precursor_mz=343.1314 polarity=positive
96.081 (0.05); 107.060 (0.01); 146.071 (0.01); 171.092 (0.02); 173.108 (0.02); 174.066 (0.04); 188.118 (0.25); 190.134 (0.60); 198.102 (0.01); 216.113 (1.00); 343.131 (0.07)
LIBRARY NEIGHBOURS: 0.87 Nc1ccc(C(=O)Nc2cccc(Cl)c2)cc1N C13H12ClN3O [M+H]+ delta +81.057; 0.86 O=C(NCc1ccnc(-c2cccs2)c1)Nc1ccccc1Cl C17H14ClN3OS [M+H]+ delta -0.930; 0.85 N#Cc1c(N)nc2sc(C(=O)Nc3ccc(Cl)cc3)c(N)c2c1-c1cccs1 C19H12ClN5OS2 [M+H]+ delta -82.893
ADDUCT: [M+H]+
CANDIDATE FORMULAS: C17H19N4O2P (-1.3 ppm), C13H24F2N2O2S2 (-1.8 ppm), C18H19ClN4O (-1.8 ppm); 38 CHNOPSFCl formulas within 5 ppm
FORMULA: C18H19ClN4O
FRAGMENTS: 216.113 C12H14N3O+, 190.134 C11H16N3+, 188.118 C11H14N3+, 96.081 C6H10N+
RDBE: 11
SMILES: O=C(Nc1ccccc1Cl)N1CCC2CN(c3ccccn3)CC21
NAME: N-(2-chlorophenyl)-5-(pyridin-2-yl)-octahydropyrrolo[3,4-b]pyrrole-1-carboxamide
INSTRUMENT: Orbitrap ID-X
COLLISION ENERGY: 30% (normalized)
